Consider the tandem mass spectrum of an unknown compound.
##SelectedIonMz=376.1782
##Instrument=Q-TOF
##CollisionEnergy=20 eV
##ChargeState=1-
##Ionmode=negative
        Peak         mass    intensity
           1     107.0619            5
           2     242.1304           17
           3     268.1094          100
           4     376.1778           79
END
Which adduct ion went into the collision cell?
[M-H]-
Anyone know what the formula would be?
C21H23N5O2
Structure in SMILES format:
Cc1ccnc(NC(=O)CN(C)C(=O)c2c(C)nn(-c3ccccc3)c2C)c1
